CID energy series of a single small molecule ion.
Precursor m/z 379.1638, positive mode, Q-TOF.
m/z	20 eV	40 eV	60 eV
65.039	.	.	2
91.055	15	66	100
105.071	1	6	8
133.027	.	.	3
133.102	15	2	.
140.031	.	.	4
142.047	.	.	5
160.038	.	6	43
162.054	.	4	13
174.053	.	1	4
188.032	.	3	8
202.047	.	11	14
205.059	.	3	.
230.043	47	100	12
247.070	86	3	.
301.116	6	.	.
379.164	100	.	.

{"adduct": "[M+H]+", "fragments": "247.070 C10H10F3N2O2+; 230.043 C10H7F3NO2+; 202.047 C9H7F3NO+; 162.054 C7H7F3N+; 160.038 C7H5F3N+", "formula": "C20H21F3N2O2", "smiles": "CC(=O)Nc1cc(C(=O)NCC(C)(C)c2ccccc2)cc(C(F)(F)F)c1"}
